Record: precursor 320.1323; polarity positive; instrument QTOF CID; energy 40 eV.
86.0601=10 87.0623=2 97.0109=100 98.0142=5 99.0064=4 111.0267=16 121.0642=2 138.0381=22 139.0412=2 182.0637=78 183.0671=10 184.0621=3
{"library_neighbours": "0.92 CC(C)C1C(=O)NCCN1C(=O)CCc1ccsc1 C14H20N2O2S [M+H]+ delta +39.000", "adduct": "[M+H]+", "candidate_formulas": "C17H21NO3S (+2.5 ppm), C12H22ClN5OS (+5.2 ppm), C13H21NO8 (-5.3 ppm), C10H24ClFN3O3P (+7.0 ppm), C9H20ClF2N5O3 (+8.6 ppm); 41 CHNOPSFCl formulas within 10 ppm", "formula": "C17H21NO3S", "fragments": "182.0637 C9H12NOS+, 138.0381 C7H8NS+, 111.0267 C6H7S+, 97.0109 C5H5S+, 86.0601 C4H8NO+", "rdbe": "8", "smiles": "CCc1ccc(C2COCCN2C(=O)CCc2ccsc2)o1"}
